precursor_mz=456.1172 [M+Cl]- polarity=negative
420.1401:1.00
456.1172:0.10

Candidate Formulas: C20H24FN3O4S (+1.5 ppm), C16H23F3N5O3P (-3.0 ppm), C14H26F3N3O6S (-3.9 ppm), C13H29Cl2N5O6 (-4.0 ppm), C23H23N3O3S (+4.2 ppm); 83 CHNOPSFCl formulas within 5 ppm
Formula: C20H24FN3O4S
Fragments: 420.1401 C20H23FN3O4S-
Groups: amide; sulfonamide; benzene ring; aryl fluoride
Smiles: CCN(CC)S(=O)(=O)c1cc(C(=O)NC(C)C(=O)Nc2ccccc2)ccc1F
Instrument: Orbitrap ID-X
Collision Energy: 15% (normalized)
